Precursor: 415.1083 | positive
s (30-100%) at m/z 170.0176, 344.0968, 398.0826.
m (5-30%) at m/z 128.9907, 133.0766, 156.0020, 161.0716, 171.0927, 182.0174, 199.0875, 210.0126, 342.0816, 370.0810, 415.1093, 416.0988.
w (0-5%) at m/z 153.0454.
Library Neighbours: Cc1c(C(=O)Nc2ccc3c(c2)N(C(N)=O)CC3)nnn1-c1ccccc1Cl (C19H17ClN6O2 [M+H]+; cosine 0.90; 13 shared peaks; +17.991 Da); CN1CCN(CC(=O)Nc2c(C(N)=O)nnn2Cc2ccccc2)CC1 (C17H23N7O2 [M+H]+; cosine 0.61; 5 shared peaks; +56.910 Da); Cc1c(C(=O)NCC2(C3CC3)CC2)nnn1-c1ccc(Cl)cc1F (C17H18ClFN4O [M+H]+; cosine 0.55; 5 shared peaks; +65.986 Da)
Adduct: [M+H]+
Candidate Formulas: C19H16ClFN6O2 (+0.7 ppm), C11H26Cl2FN4O5P (+2.0 ppm), C17H20F2N4O2S2 (+3.5 ppm), C14H16F2N8O3S (-5.8 ppm), C16H26Cl2FN2O3P (-7.7 ppm); 242 CHNOPSFCl formulas within 10 ppm
Formula: C19H16ClFN6O2
Fragments: 398.0826 C19H14ClFN5O2+; 342.0816 C18H14ClFN3O+; 128.9907 C6H3ClF+
Neutral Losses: H3N (ammonia) to 398.0826
Smiles: Cc1c(C(=O)Nc2ccc3c(c2)N(C(N)=O)CC3)nnn1-c1ccc(Cl)cc1F
Instrument: Bruker timsTOF Pro 2
Collision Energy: stepped 20/40/60 eV
Ccs: 193.7
